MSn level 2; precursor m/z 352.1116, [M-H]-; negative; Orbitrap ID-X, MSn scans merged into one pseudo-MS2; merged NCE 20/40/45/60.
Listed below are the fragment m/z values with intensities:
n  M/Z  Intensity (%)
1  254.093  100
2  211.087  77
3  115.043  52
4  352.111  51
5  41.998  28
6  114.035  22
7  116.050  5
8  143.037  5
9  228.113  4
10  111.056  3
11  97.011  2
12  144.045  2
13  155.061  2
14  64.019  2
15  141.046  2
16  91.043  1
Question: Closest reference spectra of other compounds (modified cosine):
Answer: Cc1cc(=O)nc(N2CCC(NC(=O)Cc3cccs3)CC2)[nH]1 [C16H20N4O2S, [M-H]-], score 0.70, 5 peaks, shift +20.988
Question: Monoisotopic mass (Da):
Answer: 353.1198
Question: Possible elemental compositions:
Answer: C16H17F2N3O4 (+0.5 ppm), C9H23ClF2N5O3P (-1.8 ppm), C19H19N3O2S (-2.6 ppm), C11H17F6N3O3 (+4.2 ppm); 43 CHNOPSFCl formulas within 5 ppm
Question: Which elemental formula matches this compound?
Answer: C19H19N3O2S
Question: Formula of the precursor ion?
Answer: C19H18N3O2S-
Question: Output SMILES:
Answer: O=C(Cc1ccsc1)NC1CCN(C(=O)c2ccc3cc[nH]c3c2)C1
